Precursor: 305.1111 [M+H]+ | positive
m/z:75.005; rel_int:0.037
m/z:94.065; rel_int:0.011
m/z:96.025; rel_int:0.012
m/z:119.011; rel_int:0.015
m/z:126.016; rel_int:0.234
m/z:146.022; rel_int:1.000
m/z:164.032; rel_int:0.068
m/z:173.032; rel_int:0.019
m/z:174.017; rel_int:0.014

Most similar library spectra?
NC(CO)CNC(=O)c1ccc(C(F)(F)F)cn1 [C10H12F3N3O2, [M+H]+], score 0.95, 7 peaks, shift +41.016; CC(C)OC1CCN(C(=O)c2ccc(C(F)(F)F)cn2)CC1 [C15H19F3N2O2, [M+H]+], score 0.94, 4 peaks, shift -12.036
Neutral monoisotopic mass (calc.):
304.1035
Candidate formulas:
C15H19ClF2O2 (-1.1 ppm), C13H15F3N2O3 (+1.1 ppm), C19H16N2S (+1.3 ppm), C9H14F2N8S (+2.6 ppm); 48 CHNOPSFCl formulas within 10 ppm
Deduce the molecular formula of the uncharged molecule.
C13H15F3N2O3
Annotated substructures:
carboxylic acid, amide, pyridine, trifluoromethyl
Propose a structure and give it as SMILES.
C(NC(=O)c1ccc(C(F)(F)F)cn1)(C(=O)O)C(C)CC
MS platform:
Bruker timsTOF Pro 2
Energy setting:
60 eV
Collision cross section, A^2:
167.2
